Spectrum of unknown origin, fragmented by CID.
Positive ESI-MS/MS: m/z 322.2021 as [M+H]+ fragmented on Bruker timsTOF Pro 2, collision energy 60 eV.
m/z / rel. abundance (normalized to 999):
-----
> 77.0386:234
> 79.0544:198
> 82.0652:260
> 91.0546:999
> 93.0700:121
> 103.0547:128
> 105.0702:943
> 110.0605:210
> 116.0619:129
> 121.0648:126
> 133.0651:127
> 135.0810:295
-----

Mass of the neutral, [M+H]+ basis: 322.2021 - 1.0073 = 321.1948 Da
The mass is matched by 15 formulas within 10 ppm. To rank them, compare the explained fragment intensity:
C19H23N5 -1.6 ppm, 100%
C18H27NO4 +2.5 ppm, 100%
C16H24FN5O -5.2 ppm, 100%
C18H28ClN3 -7.3 ppm, 94%
The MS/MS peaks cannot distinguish C18H27NO4 from C19H23N5. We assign C18H27NO4 (+2.5 ppm error, RDBE 6).
Product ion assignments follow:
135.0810 C9H11O+, loss of C9H17NO3
110.0605 C6H8NO+, loss of C12H20O3
105.0702 C8H9+, loss of C10H19NO4
91.0546 C7H7+, loss of C11H21NO4; benzyl/tropylium
82.0652 C5H8N+, loss of C13H20O4
79.0544 C6H7+, loss of C12H21NO4
77.0386 C6H5+, loss of C12H23NO4; phenyl
Verdict: COC1CC(CO)N(C(=O)COc2cc(C)ccc2C(C)C)C1 (formula C18H27NO4).
